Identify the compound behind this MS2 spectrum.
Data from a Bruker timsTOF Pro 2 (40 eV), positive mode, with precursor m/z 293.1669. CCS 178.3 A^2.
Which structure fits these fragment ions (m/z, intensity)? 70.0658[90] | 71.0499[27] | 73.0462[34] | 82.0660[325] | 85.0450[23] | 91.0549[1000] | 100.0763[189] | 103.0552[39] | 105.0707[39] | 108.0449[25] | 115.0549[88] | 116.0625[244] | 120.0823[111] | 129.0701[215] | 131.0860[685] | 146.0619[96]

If [M+H]+ is correct, the neutral compound is 293.1669 - 1.0073 = 292.1596 Da.
Taking C16H21FN2O2 from the 15 candidates at 10 ppm (+3.1 ppm error, RDBE 7).
Here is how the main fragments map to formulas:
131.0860 C10H11+, loss of C6H11FN2O2
129.0701 C10H9+, loss of C6H13FN2O2
120.0823 C5H11FNO+, loss of C11H11NO
116.0625 C9H8+, loss of C7H14FN2O2
100.0763 C5H10NO+, loss of C11H12FNO
91.0549 C4H8FO+, loss of C12H14N2O
82.0660 C5H8N+, loss of C11H14FNO2
Substructure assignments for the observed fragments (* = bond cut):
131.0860 *C1CC(c2ccccc2)C1
129.0701 *C1CC(c2ccccc2)C1
120.0823 *N1CCC(F)(CO)C1
116.0625 *CC(C*)c1ccccc1
Pretty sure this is O=C(NC1CC(c2ccccc2)C1)N1CCC(F)(CO)C1 - formula checks out as C16H21FN2O2.
